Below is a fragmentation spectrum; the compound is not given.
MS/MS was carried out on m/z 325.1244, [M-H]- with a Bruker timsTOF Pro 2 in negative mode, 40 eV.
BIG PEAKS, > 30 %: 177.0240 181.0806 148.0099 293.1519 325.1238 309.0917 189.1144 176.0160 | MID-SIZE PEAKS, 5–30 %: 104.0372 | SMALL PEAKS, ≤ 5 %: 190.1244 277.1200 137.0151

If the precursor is [M-H]-, then M = 325.1244 + 1.0073 = 326.1317 Da.
Within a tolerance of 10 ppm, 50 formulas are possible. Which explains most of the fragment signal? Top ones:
C16H18N6S +1.0 ppm, 97%
C12H23FN2O5S +1.5 ppm, 74%
C15H20ClFN4O +2.2 ppm, 66%
C13H19FN6OS -2.6 ppm, 73%
C15H23ClN4S -4.7 ppm, 73%
Selected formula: C16H18N6S (error +1.0 ppm, RDBE 11).
My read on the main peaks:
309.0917 C15H13N6S-, loss of CH4
181.0806 C9H13N2S-, loss of C7H4N4
177.0240 C7H5N4S-, loss of C9H12N2
176.0160 C7H4N4S-, loss of C9H13N2
Bond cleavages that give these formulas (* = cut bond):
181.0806 *Sc1cc(C)nc(C(C)(C)C)n1
177.0240 *Sc1nnc(-c2ccncc2)[nH]1
176.0160 *Sc1nnc(-c2ccncc2)[nH]1
Identified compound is 2-tert-butyl-4-methyl-6-{[5-(pyridin-4-yl)-4H-1,2,4-triazol-3-yl]sulfanyl}pyrimidine; C16H18N6S; Cc1cc(Sc2nnc(-c3ccncc3)[nH]2)nc(C(C)(C)C)n1
